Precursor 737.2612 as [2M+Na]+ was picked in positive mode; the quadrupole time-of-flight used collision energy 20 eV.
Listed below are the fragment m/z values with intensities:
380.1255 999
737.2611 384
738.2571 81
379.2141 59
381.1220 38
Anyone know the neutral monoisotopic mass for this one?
357.1356
Anyone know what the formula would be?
C18H20ClN5O
Calculated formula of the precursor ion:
C36H40Cl2N10NaO2+
Count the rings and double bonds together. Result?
11
